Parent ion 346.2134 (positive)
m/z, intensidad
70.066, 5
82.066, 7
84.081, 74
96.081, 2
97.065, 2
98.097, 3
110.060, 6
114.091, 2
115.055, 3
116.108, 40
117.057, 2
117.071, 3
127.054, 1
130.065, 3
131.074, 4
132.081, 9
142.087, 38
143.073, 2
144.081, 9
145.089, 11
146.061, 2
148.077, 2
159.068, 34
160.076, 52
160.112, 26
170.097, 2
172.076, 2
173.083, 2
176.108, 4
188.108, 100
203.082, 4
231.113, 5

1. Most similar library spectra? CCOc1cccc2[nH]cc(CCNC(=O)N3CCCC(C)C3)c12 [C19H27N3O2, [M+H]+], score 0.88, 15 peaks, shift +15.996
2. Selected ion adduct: [M+H]+
3. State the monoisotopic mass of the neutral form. 345.2052
4. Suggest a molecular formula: C19H27N3O3
5. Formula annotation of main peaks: 188.108 C12H14NO+; 160.112 C11H14N+; 160.076 C10H10NO+; 159.068 C10H9NO+; 145.089 C10H11N+; 142.087 C7H12NO2+; 116.108 C6H14NO+; 84.081 C5H10N+
6. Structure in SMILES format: CCOc1cccc2[nH]cc(CCNC(=O)N3CCCC(OC)C3)c12
7. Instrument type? Bruker timsTOF Pro 2
8. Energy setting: 40 eV
9. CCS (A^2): 176.4
